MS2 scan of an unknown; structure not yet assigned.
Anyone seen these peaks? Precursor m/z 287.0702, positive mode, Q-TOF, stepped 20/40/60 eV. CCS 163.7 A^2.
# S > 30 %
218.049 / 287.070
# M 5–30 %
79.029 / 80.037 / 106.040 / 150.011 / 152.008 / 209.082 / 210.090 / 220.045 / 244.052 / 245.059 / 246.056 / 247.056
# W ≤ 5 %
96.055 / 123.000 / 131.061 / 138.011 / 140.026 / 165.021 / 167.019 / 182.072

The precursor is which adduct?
[M+H]+
Monoisotopic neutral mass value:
286.0621
Annotated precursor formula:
C14H12ClN4O+
Suggest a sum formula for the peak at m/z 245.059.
C12H10ClN4+
What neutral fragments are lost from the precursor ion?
C2H2O (ketene) to 245.059
What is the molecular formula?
C14H11ClN4O
Detected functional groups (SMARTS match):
amide, benzene ring, imidazole, pyrimidine, aryl chloride
Top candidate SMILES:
CC(=O)Nc1c(-c2ccc(Cl)cc2)nc2ncccn12
